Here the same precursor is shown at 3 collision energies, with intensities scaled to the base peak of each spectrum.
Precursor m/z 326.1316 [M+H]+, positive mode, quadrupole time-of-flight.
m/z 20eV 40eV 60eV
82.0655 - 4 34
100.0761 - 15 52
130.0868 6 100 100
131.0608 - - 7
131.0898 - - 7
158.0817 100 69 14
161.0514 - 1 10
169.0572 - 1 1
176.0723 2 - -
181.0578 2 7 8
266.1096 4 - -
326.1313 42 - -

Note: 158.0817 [C7H12NO3+] is the top peak at low CE, replaced by 130.0868 [C6H12NO2+] once the energy is high.
Fragments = 158.0817 C7H12NO3+, 130.0868 C6H12NO2+, 100.0761 C5H10NO+, 82.0655 C5H8N+
Formula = C15H17F2N3O3
Smiles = c12ccccc1n(C(F)F)c(CN1CC(O)CC1C(=O)OC)n2
Name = methyl (2S,4R)-1-{[1-(difluoromethyl)-1H-1,3-benzodiazol-2-yl]methyl}-4-hydroxypyrrolidine-2-carboxylate
